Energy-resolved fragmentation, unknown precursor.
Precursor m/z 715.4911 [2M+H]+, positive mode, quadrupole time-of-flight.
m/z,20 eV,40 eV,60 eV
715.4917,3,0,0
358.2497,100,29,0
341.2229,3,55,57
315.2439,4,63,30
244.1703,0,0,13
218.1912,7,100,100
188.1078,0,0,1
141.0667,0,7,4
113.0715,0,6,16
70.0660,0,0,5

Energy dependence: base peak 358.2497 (C21H32N3O2+) at low CE -> 218.1912 (C15H24N+) at high CE.
1. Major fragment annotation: 358.2497 C21H32N3O2+, 341.2229 C21H29N2O2+, 315.2439 C20H31N2O+, 244.1703 C16H22NO+, 218.1912 C15H24N+, 113.0715 C5H9N2O+
2. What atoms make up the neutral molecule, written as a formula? C21H31N3O2
3. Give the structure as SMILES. CC(C)(C)c1ccc(C2CCN(C(=O)C3CCCN3C(N)=O)CC2)cc1
